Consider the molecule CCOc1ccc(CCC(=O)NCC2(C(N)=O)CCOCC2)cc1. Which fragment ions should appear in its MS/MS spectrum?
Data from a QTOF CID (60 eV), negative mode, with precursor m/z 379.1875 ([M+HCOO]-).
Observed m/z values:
m/z: 128.072; 110.061; 98.061; 108.047; 126.057; 80.051
rel_int: 100; 89; 28; 22; 22; 9
label: C6H10NO2-; C6H8NO-; C5H8NO-; C6H6NO-; C6H8NO2-; C5H6N-
CCS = 192.7
